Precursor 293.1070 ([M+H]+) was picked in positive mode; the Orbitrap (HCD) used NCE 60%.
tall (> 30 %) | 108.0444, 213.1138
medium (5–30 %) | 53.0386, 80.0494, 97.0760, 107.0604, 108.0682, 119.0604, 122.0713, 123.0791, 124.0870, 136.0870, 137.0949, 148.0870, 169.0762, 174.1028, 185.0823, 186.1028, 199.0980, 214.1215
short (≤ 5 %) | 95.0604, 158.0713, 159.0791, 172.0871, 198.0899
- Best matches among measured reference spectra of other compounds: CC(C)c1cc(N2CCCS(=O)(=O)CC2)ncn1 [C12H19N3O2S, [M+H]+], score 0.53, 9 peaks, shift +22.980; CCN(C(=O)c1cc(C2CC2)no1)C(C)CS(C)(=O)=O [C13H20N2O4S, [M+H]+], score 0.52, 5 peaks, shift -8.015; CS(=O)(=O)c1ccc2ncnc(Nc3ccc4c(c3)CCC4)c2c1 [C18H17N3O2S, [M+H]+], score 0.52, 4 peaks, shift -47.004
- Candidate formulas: C13H16N4O2S (+1.1 ppm), C10H20ClF3N2S (+3.2 ppm), C8H11F3N8O (-3.7 ppm); 19 CHNOPSFCl formulas within 5 ppm
- Molecular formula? C13H16N4O2S
- Annotated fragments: 213.1138 C12H13N4+, 123.0791 C6H9N3+, 108.0682 C6H8N2+, 107.0604 C6H7N2+, 80.0494 C5H6N+
- functional_groups: sulfone, pyridine, pyrimidine
- Output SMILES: CCc1cc(NCc2ccc(S(C)(=O)=O)nc2)ncn1
